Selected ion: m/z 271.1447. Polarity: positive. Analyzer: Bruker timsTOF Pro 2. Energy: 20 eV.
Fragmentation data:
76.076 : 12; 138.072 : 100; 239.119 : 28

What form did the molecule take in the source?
[M+H]+
Neutral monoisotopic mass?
270.1380
Which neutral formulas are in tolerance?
C10H24Cl2N4 (-1.4 ppm), C13H19FN2O3 (-2.0 ppm), C11H19ClN6 (+5.4 ppm), C11H24FO4P (-8.1 ppm); 19 CHNOPSFCl formulas within 10 ppm
What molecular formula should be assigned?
C13H19FN2O3
Elemental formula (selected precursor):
C13H20FN2O3+
Which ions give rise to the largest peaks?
239.119 C12H16FN2O2+, 138.072 C8H9FN+, 76.076 C3H10NO+
Q: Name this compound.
1-[2-(4-fluorophenyl)-2-methoxyethyl]-3-(1-hydroxypropan-2-yl)urea
Structure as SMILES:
COC(CNC(=O)NC(C)CO)c1ccc(F)cc1
